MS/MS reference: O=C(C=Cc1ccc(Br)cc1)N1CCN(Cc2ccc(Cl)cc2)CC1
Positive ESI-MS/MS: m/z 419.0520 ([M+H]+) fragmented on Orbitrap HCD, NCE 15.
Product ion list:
| m/z | rel. int. | ion |
|---|---|---|
| 85.0760 | 3 | C4H9N2+ |
| 113.0708 | 19 | C5H9N2O+ |
| 125.0152 | 32 | C7H6Cl+ |
| 208.9597 | 100 | C9H6BrO+ |
| 211.0997 | 46 | C11H16ClN2+ |
| 293.0284 | 3 | C13H14BrN2O+ |
| 419.0518 | 43 | C20H21BrClN2O+ |
